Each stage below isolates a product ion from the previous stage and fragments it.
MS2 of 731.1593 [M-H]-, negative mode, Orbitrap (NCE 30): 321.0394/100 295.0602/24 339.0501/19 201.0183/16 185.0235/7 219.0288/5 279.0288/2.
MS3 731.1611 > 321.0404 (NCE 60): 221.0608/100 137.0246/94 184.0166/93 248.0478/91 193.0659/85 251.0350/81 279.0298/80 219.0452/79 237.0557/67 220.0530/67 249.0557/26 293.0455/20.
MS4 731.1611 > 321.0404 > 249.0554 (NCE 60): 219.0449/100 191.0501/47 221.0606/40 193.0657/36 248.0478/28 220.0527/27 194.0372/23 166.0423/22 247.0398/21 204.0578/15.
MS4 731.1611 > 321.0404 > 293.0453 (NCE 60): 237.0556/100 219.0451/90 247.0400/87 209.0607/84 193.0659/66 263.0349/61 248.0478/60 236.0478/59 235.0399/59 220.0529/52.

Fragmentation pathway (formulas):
C37H31O16- -(C19H22O10)-> C18H9O6- -(C2O3)-> C16H9O3-
C37H31O16- -(C19H22O10)-> C18H9O6- -(CO)-> C17H9O5-
- Molecular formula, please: C37H32O16
- Compound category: Phenylpropanoids and polyketides / 2-arylbenzofuran flavonoids
- What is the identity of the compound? 9'-Methyl lithospermate B
- Tentative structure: Oc1ccc(CC(OC(=O)C2c3c(C=CC(=O)OC(Cc4ccc(O)c(O)c4)C(=O)OC)ccc(O)c3OC2c2ccc(O)c(O)c2)C(=O)O)cc1O
